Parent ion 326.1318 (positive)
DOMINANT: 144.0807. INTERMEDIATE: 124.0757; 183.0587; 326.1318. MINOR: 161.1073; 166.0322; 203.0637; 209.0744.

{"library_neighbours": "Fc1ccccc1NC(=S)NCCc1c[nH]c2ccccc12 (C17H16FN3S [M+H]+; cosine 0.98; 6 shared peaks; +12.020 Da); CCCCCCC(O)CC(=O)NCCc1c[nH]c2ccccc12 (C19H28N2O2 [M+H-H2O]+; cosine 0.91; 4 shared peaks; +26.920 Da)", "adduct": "[M+H]+", "formula": "C18H19N3OS", "fragments": "183.0587 C8H11N2OS+, 161.1073 C10H13N2+, 144.0807 C10H10N+, 124.0757 C7H10NO+", "groups": "methoxy, aniline nitrogen, benzene ring, indole", "smiles": "COc1ccc(NC(=S)NCCc2c[nH]c3ccccc23)cc1", "instrument": "Orbitrap ID-X", "collision_energy": "NCE 20%"}
